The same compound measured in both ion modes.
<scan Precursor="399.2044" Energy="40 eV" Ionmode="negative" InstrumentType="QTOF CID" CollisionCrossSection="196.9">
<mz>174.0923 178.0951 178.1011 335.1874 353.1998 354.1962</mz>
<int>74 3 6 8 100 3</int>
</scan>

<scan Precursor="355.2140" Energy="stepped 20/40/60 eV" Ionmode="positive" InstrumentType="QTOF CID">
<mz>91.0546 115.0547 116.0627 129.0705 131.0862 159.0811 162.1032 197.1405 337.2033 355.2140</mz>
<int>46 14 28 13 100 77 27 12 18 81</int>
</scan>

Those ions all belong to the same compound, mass 354.2062 from 399.2044 as [M+HCOO]-; 354.2067 from 355.2140 as [M+H]+.
1. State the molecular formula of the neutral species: C20H26N4O2
2. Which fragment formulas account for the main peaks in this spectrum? from the [M+H]+ precursor, 162.1032 C9H12N3+; 159.0811 C11H11O+; 131.0862 C10H11+; 116.0627 C9H8+; 91.0546 C7H7+
3. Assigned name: 2-cyclopropyl-N-{[(1R,2R,4S)-2-hydroxy-4-(4-methyl-4H-1,2,4-triazol-3-yl)cyclopentyl]methyl}-5-methylbenzamide
4. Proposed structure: c1(C2CC2)ccc(C)cc1C(=O)NCC1CC(c2nncn2C)CC1O
